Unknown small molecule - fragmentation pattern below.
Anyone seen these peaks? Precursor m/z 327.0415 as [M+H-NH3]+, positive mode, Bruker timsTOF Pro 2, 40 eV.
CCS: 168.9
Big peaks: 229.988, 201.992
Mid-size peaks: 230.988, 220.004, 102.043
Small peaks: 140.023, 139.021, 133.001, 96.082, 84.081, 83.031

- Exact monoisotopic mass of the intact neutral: 343.0602
- Which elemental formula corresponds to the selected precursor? C14H10F3N2O2S+
- Product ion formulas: 229.988 C9H3F3NOS+, 201.992 C8H3F3NS+, 102.043 C3H6N2O2+
- Write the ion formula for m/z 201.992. C8H3F3NS+
- Precursor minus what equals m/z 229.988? C5H7NO
- Provide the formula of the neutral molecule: C14H12F3N3O2S
- Calc. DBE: 9
- What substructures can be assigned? amide; benzene ring; pyrrolidine; thiazole; trifluoromethyl
- Annotated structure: NC(=O)C1CCCN1C(=O)c1cccc2sc(C(F)(F)F)nc12
- Structure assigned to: (2R)-1-[2-(trifluoromethyl)-1,3-benzothiazole-4-carbonyl]pyrrolidine-2-carboxamide
